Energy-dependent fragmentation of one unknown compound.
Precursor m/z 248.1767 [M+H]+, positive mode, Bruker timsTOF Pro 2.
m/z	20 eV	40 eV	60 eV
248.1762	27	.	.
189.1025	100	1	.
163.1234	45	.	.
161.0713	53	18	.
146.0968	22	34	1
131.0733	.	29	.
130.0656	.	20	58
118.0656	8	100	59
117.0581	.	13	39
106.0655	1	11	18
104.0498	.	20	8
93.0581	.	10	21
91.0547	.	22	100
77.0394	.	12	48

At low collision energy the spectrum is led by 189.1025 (C11H13N2O+); at high energy, 91.0547 (C7H7+) takes over.
{"fragments": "189.1025 C11H13N2O+; 163.1234 C10H15N2+; 161.0713 C9H9N2O+; 146.0968 C10H12N+; 131.0733 C9H9N+; 130.0656 C9H8N+; 118.0656 C8H8N+; 117.0581 C8H7N+", "formula": "C14H21N3O", "smiles": "CCCNC(=O)N1CCC(Nc2ccccc2)C1"}
